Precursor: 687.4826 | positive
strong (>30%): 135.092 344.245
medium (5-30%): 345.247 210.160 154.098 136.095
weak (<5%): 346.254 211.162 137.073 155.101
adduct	[2M+H]+
formula	C19H29N5O
fragments	344.245 C19H30N5O+, 210.160 C11H20N3O+, 154.098 C7H12N3O+, 135.092 C8H11N2+
smiles	CC(C)c1cc(C(=O)NC2CCCc3c2cnn3C)nn1C(C)(C)C
instrument	Bruker timsTOF Pro 2
collision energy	40 eV
ccs	283.6
